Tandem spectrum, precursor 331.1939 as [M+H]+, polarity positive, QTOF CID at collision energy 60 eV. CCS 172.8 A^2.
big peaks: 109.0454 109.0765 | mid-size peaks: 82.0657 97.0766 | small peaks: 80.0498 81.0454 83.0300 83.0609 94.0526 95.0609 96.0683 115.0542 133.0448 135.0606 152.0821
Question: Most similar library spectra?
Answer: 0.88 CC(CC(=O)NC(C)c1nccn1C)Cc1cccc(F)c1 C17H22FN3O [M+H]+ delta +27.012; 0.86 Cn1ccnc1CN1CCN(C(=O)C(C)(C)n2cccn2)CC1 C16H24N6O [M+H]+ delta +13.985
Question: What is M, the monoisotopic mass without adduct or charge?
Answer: 330.1856
Question: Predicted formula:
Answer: C18H23FN4O
Question: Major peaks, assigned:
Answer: 109.0765 C6H9N2+, 109.0454 C7H6F+, 97.0766 C5H9N2+
Question: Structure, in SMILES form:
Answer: Cn1nccc1CCNC(=O)NCC1(c2ccc(F)cc2)CCC1
